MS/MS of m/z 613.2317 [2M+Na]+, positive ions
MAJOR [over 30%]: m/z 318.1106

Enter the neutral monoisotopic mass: 295.1208
Neutral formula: C18H17NO3
Formula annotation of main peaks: 318.1106 C18H17NNaO3+
MS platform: Bruker timsTOF Pro 2
Energy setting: stepped 20/40/60 eV
Collision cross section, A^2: 243.4
